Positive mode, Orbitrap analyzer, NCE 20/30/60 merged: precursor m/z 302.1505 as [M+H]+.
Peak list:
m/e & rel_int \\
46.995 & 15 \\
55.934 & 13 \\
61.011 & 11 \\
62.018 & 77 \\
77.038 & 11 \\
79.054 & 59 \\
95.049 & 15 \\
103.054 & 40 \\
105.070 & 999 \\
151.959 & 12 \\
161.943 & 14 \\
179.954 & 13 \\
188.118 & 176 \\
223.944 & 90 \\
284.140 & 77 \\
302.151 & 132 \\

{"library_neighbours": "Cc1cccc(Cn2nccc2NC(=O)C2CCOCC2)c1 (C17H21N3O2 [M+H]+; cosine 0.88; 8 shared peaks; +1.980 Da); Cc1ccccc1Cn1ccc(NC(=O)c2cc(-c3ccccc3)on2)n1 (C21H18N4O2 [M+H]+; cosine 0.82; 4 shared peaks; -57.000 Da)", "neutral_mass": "301.1426", "candidate_formulas": "C11H22F3N3OS (-1.1 ppm), C10H25Cl2N5O (-1.3 ppm), C16H19N3O3 (+1.9 ppm), C14H21F2N3S (+2.7 ppm); 15 CHNOPSFCl formulas within 5 ppm", "formula": "C16H19N3O3", "fragments": "284.140 C16H18N3O2+; 188.118 C11H14N3+; 105.070 C8H9+", "smiles": "Cc1ccccc1Cn1ccc(NC(=O)CCCC(=O)O)n1"}
